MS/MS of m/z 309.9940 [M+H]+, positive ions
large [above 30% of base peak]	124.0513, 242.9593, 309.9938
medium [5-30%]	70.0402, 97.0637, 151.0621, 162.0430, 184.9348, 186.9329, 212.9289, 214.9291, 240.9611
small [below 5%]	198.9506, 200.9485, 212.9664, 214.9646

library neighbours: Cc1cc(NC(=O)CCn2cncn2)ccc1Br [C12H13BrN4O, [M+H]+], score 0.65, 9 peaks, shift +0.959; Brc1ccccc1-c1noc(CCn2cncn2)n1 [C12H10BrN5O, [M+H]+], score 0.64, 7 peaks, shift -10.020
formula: C10H8BrN5O2
groups: furan; aryl bromide
smiles: Brc1ccc(-c2noc(CCn3cncn3)n2)o1
instrument: Bruker timsTOF Pro 2
collision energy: 20 eV
ccs: 160.3
